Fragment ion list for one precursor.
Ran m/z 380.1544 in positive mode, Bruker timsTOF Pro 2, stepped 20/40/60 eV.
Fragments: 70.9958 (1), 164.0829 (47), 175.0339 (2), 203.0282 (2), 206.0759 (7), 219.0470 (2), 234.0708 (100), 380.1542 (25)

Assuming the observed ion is [M+H]+, M is 380.1544 - 1.0073 = 379.1471 Da.
94 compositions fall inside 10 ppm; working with C20H21N5OS (+1.2 ppm; RDBE 13).
Sub-formulas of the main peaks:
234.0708 C11H12N3OS+, loss of C9H10N2
206.0759 C10H12N3S+, loss of C10H10N2O
The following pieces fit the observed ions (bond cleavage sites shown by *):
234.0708 *Cc1csc(-c2c(C)c(C)nn(C)c2=O)n1
This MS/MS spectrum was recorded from Cc1nn(C)c(=O)c(-c2nc(CN(C)Cc3ccc(C#N)cc3)cs2)c1C, which has the formula C20H21N5OS.
